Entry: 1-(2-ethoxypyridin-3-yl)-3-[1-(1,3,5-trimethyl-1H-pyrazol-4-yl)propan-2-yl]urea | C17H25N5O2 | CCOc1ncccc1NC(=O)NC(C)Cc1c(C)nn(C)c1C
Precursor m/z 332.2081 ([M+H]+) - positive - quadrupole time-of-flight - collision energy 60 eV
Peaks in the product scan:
151.1234 85 C9H15N2+
137.0348 15 C6H5N2O2+
136.0996 27 C8H12N2+
135.0919 24 C8H11N2+
123.0922 100 C7H11N2+
121.0765 18 C7H9N2+
119.0246 7 C6H3N2O+
111.0925 28 C6H11N2+
111.0555 30 C5H7N2O+
110.0969 7
109.0765 50 C6H9N2+
108.0815 9 C7H10N+
95.0731 33 C6H9N+
94.0655 41 C6H8N+
93.0451 39 C5H5N2+
82.0654 26 C5H8N+
80.0499 12 C5H6N+
